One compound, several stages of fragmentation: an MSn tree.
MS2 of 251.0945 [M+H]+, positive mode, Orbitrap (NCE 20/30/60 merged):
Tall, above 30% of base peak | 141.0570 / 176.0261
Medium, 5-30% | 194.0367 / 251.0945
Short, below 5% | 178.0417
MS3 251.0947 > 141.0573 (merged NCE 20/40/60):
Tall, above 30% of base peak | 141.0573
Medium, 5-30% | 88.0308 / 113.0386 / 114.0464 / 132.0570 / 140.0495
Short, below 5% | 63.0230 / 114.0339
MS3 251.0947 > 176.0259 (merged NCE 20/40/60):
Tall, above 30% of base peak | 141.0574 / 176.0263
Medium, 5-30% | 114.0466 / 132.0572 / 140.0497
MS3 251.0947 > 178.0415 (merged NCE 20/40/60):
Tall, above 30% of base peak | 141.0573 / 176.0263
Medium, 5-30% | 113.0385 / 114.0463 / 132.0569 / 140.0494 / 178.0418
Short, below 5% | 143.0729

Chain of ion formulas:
C13H16ClN2O+ -(C3H9ClNO)-> C10H7N+
C13H16ClN2O+ -(C3H9NO)-> C10H7ClN+
C13H16ClN2O+ -(C3H7NO)-> C10H9ClN+
- Elemental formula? C13H15ClN2O
- Structural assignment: CC(O)CNCc1ccc(Cl)c2cccnc12
